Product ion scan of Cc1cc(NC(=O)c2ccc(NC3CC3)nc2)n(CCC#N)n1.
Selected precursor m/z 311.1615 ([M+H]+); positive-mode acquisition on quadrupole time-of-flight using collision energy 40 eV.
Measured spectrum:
abundant (30-100%): m/z 161.0714
less abundant (5-30%): m/z 106.0653 118.0528 121.0400 124.0507 133.0764 134.0604 135.0920 201.0774 240.1243 258.1351
low abundance (0-5%): m/z 78.0341 98.0716 178.0983 241.1085
CCS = 171.2
